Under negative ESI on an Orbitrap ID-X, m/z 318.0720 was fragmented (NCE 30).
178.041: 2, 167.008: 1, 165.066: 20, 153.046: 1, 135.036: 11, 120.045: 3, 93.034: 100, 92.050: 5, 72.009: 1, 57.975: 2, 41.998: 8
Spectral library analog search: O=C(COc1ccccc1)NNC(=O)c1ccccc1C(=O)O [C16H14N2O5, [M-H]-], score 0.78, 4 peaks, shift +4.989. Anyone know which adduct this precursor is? [M-H]-. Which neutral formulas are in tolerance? C15H14FN3O2S (+0.6 ppm), C13H16F2NO4P (+2.4 ppm), C14H13N3O6 (-3.6 ppm); 31 CHNOPSFCl formulas within 5 ppm. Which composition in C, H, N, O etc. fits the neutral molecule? C15H14FN3O2S. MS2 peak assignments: 165.066 C8H9N2O2-; 93.034 C6H5O-; 41.998 CNO-. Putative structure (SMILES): C(Oc1ccccc1)C(=O)NNC(=S)Nc1ccc(F)cc1.
